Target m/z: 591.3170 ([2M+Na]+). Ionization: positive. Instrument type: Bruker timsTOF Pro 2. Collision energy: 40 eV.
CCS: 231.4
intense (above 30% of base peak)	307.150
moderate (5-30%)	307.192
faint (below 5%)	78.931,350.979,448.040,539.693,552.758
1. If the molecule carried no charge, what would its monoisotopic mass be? 284.1637
2. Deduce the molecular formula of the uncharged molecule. C16H20N4O
